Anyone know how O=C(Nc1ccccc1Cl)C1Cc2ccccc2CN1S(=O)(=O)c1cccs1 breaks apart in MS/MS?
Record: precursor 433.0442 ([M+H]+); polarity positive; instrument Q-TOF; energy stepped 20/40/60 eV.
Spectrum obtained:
DOMINANT: 130.0657 [C9H8N+] / 146.9575 [C4H3O2S2+] / 278.0312 [C13H12NO2S2+] | INTERMEDIATE: 98.9902
CCS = 189.6
